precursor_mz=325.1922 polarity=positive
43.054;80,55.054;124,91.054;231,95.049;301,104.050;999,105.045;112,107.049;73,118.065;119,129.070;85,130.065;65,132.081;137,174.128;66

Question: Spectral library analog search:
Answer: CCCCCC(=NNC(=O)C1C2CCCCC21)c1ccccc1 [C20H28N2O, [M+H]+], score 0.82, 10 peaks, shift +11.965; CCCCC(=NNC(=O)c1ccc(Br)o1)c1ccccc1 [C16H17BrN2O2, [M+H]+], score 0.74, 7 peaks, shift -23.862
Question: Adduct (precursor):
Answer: [M+H]+
Question: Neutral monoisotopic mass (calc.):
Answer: 324.1838
Question: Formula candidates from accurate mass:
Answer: C12H26ClFN6O (+2.6 ppm), C20H24N2O2 (+3.5 ppm), C10H22F2N8O2 (+4.8 ppm); 13 CHNOPSFCl formulas within 5 ppm
Question: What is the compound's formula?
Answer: C20H24N2O2
Question: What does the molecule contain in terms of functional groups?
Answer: amide; benzene ring
Question: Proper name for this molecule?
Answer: 2-PHENOXY-N'-[(1Z)-1-PHENYLHEXYLIDENE]ACETOHYDRAZIDE
Question: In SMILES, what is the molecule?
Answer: CCCCCC(=NNC(=O)COc1ccccc1)c1ccccc1
Question: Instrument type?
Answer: Orbitrap ID-X
Question: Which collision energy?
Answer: NCE 60%
